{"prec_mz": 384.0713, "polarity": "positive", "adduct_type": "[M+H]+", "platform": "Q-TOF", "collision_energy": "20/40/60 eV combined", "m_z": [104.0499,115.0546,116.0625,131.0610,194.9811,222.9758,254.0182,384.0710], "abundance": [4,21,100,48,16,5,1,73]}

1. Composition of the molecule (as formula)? C19H18BrN3O
2. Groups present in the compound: amide; benzene ring; imidazole; aryl bromide
3. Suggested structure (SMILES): CN(Cc1nc2ccccc2[nH]1)C(=O)C1(c2ccc(Br)cc2)CC1
4. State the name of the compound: N-[(1H-1,3-benzodiazol-2-yl)methyl]-1-(4-bromophenyl)-N-methylcyclopropane-1-carboxamide
